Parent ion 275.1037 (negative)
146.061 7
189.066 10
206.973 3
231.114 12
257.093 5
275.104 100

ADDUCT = [M-H]-
CANDIDATE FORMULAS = C14H16N2O4 (-0.1 ppm), C11H20ClF3O2 (+2.1 ppm), C10H20F3O3P (+2.8 ppm), C15H12N6 (-5.0 ppm); 14 CHNOPSFCl formulas within 5 ppm
FORMULA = C14H16N2O4
PRECURSOR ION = C14H15N2O4-
NEUTRAL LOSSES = CO2 (carbon dioxide) to 231.114
SMILES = C1Cc2cc(C(=O)NCCCC(=O)O)ccc2NC1=O
INSTRUMENT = Orbitrap ID-X
COLLISION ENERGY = NCE 20%
